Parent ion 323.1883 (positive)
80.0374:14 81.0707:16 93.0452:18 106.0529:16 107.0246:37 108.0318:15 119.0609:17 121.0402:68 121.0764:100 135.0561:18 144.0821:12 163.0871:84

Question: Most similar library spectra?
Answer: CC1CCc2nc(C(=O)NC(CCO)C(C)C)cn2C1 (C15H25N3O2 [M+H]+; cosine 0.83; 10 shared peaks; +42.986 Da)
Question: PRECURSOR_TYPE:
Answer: [M+H]+
Question: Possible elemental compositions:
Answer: C16H23FN4O2 (+1.6 ppm), C19H22N4O (+5.2 ppm), C11H26N6O3S (+7.2 ppm), C18H26O5 (+9.3 ppm); 25 CHNOPSFCl formulas within 10 ppm
Question: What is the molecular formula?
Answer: C16H23FN4O2
Question: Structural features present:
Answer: amide, piperidine, imidazole
Question: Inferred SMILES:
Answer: NC(=O)C(F)C1CCN(C(=O)c2cnc3n2CCCCC3)CC1
Question: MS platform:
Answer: Bruker timsTOF Pro 2
Question: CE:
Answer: 60 eV
Question: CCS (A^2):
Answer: 178.1
